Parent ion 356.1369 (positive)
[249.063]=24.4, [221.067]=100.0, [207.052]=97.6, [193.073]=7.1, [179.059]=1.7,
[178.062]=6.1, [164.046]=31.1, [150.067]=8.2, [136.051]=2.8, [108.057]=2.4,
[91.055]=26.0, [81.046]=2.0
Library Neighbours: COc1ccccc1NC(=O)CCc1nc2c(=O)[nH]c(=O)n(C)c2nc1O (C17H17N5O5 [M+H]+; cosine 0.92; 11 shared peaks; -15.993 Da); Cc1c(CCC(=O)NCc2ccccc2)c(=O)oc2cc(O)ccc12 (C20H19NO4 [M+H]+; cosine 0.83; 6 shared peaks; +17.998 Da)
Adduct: [M+H]+
Formula: C17H17N5O4
Precursor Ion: C17H18N5O4+
Diagnostic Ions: 91.055 = benzyl/tropylium
Groups: amide, benzene ring, pyrimidine
Smiles: Cn1c(=O)[nH]c(=O)c2nc(CCC(=O)NCc3ccccc3)c(O)nc21
Instrument: Bruker timsTOF Pro 2
Collision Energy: 40 eV
